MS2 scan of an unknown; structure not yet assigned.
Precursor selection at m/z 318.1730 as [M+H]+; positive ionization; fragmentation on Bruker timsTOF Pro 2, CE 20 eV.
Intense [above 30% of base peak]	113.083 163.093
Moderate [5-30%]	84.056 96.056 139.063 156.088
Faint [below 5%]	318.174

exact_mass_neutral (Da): 317.1652
Molecular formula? C16H20FN5O
What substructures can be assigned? urea; benzene ring; aryl fluoride
Predicted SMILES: n1cnc(CNC(=O)NC2c3cccc(F)c3CCC2C)n1C
Name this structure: 1-(5-fluoro-2-methyl-1,2,3,4-tetrahydronaphthalen-1-yl)-3-[(1-methyl-1H-1,2,4-triazol-5-yl)methyl]urea
